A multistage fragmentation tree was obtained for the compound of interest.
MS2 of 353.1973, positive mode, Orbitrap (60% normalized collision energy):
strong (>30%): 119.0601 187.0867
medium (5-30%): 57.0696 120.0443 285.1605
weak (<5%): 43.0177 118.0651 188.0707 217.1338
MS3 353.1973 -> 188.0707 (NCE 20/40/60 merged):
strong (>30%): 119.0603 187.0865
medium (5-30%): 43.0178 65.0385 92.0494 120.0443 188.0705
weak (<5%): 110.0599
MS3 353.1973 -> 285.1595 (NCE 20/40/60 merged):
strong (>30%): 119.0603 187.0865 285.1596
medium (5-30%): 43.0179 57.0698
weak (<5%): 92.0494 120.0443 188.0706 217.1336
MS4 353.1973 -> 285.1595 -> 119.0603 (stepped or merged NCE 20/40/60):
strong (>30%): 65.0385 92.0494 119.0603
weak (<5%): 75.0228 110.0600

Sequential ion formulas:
C20H25N4O2+ -(C3H4N2)-> C17H21N2O2+
- What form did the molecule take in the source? [M+H]+
- Which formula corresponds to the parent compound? C20H24N4O2
- Inferred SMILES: Cc1oc(-c2ccc(NC(=O)CC(C)(C)C)cc2)nc1Cn1cccn1
- Name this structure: 3,3-DIMETHYL-N-(4-{5-METHYL-4-[(1H-PYRAZOL-1-YL)METHYL]-1,3-OXAZOL-2-YL}PHENYL)BUTANAMIDE
